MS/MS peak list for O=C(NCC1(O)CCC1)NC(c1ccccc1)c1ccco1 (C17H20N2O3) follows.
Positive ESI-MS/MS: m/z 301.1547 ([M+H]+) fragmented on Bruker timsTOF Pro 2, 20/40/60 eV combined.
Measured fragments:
157.0654|1000 (C11H9O+),128.0624|386 (C10H8+),127.0546|149 (C10H7+),106.0657|111 (C7H8N+),115.0546|34,102.0916|27 (C5H12NO+),84.0810|20 (C5H10N+)
